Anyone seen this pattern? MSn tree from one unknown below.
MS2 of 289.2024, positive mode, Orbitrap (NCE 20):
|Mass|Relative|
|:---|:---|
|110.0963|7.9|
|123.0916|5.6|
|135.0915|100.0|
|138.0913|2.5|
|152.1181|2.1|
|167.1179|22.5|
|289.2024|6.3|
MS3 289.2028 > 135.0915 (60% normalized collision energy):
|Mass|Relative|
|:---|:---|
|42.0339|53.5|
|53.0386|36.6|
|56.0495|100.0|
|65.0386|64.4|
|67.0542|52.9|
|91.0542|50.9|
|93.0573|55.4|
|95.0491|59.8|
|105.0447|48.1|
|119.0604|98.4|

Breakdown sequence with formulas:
C16H25N4O+ -(C8H14N2O)-> C8H11N2+
Adduct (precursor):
[M+H]+
State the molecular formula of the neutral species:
C16H24N4O
Elucidated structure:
Cn1ncc(C2CC2)c1CNC(=O)C1NCC12CCCC2
